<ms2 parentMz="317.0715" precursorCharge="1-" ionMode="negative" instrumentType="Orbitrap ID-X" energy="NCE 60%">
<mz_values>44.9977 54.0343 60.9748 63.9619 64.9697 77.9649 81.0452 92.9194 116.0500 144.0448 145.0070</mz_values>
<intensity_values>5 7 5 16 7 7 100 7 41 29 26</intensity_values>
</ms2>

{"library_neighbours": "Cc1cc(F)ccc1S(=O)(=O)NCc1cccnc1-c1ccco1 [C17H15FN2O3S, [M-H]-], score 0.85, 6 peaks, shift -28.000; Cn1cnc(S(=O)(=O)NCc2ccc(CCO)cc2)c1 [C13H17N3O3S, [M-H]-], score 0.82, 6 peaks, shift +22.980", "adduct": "[M-H]-", "formula": "C14H14N4O3S", "smiles": "Cn1cc(S(=O)(=O)NCc2cccnc2-c2ccco2)cn1"}
